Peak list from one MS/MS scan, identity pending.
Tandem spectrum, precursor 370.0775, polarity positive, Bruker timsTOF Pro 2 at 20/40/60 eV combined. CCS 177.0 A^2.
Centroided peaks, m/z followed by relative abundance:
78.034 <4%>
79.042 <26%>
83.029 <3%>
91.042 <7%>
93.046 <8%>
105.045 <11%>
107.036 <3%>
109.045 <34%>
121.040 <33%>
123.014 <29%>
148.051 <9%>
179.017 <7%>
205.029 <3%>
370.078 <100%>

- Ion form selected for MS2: [M+H]+
- Which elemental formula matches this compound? C17H12FN5O2S
- Proposed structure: C(c1ccc(F)cc1)c1noc(CSc2nnc(-c3ccncc3)o2)n1
